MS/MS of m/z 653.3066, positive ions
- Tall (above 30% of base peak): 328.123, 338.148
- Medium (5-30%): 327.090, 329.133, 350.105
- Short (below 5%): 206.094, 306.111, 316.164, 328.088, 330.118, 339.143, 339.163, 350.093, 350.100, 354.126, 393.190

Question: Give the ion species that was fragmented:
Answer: [2M+Na]+
Question: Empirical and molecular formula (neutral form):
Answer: C17H21N3O3
Question: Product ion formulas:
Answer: 338.148 C17H21N3NaO3+
Question: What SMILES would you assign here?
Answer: CC(C)Oc1cccc(CNC(=O)Nc2ccc(=O)n(C)c2)c1
Question: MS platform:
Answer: Bruker timsTOF Pro 2
Question: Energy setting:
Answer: 20 eV
Question: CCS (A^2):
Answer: 244.4
